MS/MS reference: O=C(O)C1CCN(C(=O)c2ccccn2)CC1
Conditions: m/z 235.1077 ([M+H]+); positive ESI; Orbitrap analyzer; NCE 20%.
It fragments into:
235.1082:100 189.1025:51 217.0976:50 124.0393:15 135.0554:7 112.0757:7 96.0443:5
